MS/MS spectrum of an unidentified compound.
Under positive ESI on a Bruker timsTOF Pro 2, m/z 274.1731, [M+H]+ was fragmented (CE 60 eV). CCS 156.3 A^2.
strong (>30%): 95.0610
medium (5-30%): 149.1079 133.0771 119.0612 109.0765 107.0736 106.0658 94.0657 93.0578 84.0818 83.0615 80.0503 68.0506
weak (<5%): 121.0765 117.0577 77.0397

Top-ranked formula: C13H21F2N3O. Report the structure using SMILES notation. CC1(C)Cc2[nH]ncc2CN(CCOCC(F)F)C1.
